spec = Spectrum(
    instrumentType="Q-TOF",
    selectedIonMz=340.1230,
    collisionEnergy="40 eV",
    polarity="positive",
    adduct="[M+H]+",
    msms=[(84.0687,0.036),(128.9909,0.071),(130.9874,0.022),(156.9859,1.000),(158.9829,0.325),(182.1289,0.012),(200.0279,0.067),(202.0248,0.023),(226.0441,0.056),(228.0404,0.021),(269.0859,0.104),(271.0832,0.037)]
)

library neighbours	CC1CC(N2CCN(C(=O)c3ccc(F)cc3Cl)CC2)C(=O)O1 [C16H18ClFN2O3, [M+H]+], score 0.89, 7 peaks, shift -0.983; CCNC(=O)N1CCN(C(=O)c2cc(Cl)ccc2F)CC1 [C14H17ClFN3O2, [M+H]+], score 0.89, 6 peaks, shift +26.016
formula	C16H19ClFN3O2
rdbe	8
groups	amide; lactam; tertiary amine; benzene ring; piperazine; aryl fluoride; aryl chloride
smiles	c1c(F)ccc(C(=O)N2CCN(C3CCN(C)C3=O)CC2)c1Cl
name	3-[4-(2-chloro-4-fluorobenzoyl)piperazin-1-yl]-1-methylpyrrolidin-2-one
